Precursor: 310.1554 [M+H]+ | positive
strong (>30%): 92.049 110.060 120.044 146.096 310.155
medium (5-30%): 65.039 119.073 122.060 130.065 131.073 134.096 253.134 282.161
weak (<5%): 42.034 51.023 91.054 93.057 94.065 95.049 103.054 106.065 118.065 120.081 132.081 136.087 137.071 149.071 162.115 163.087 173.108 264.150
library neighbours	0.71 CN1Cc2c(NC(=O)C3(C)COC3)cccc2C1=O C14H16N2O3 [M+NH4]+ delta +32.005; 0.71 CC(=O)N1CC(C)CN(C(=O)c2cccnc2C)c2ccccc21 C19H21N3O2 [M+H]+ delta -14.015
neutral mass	309.1477
formula	C18H19N3O2
fragments	253.134 C16H17N2O+, 146.096 C10H12N+, 134.096 C9H12N+, 131.073 C9H9N+, 130.065 C9H8N+, 120.044 C7H6NO+, 119.073 C8H9N+, 92.049 C6H6N+
smiles	Cc1ccc(N2CCN(C(=O)c3ccc(C)nc3)CC2=O)cc1
instrument	Orbitrap ID-X, MSn scans merged into one pseudo-MS2
collision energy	NCE 20/30/40/60 merged
